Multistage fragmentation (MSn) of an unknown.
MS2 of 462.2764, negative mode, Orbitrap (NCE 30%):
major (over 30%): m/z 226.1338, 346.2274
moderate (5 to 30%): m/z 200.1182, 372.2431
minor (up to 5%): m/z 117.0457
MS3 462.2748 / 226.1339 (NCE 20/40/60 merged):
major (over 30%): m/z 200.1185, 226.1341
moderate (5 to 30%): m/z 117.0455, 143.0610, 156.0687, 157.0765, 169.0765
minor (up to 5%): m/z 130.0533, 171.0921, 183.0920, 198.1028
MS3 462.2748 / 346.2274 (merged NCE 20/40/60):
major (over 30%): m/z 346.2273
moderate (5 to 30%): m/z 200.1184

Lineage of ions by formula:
C28H36N3O3-, minus C14H20O3 gives C14H16N3-
C28H36N3O3-, minus C5H8O3 gives C23H28N3-
Question: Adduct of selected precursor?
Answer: [M-H]-
Question: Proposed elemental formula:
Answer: C28H37N3O3
Question: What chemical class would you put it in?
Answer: Organoheterocyclic compounds > Benzimidazoles
Question: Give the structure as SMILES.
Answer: CCOCCn1c(C2CCN(CCc3ccc(C(C)(C)C(=O)O)cc3)CC2)nc2ccccc21
Question: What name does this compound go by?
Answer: Bilastine
